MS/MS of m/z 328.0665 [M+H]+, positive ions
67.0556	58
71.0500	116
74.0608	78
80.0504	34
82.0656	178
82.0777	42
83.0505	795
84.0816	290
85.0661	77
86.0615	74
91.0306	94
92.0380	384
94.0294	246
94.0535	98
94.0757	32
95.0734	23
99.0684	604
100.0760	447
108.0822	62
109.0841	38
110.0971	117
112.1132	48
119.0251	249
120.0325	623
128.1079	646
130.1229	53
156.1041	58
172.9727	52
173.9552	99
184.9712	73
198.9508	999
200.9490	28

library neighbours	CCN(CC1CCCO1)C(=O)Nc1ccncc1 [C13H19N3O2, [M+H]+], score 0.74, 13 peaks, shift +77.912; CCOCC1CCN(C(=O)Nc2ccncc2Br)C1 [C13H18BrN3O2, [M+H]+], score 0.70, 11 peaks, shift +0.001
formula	C13H18BrN3O2
fragments	198.9508 C6H4BrN2O+, 128.1079 C7H14NO+, 83.0505 C5H7O+
smiles	CCN(CC1CCCO1)C(=O)Nc1ccncc1Br
instrument	Bruker timsTOF Pro 2
collision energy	60 eV
ccs	164.8
